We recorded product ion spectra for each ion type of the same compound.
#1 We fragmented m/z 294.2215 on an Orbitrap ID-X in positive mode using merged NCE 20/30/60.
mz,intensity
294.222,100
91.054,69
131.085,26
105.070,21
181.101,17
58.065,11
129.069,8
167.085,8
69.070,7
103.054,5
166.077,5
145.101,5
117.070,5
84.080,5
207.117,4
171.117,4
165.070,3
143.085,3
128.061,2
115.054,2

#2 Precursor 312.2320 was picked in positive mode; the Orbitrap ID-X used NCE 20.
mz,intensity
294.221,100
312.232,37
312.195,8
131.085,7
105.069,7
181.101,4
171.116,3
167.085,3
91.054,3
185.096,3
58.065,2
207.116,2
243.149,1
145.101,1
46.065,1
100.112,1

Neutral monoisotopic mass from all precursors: 311.2248 from 294.2215 as [M+H-H2O]+, 311.2247 from 312.2320 as [M+H]+.
- What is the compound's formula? C21H29NO
- Peak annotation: from the [M+H-H2O]+ precursor, 181.101 C14H13+; 131.085 C10H11+; 105.070 C8H9+; 91.054 C7H7+; 58.065 C3H8N+
- Structure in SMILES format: CN(C)CCCC(C)(O)C(Cc1ccccc1)c1ccccc1
